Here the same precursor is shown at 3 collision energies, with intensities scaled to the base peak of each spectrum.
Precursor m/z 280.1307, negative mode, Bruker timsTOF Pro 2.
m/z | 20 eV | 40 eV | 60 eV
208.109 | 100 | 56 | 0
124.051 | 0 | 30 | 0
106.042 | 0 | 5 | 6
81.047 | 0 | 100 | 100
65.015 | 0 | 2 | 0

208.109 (C10H14N3O2-) rules the low-energy spectrum, and 81.047 (C4H5N2-) rules the high-energy one.
Ion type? [M-H]-
List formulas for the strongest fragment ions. 208.109 C10H14N3O2-; 124.051 C5H6N3O-; 81.047 C4H5N2-
Top-ranked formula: C13H19N3O4
Deduced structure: Cc1nc(C(=O)N(CCC(=O)O)CC2CCCO2)c[nH]1
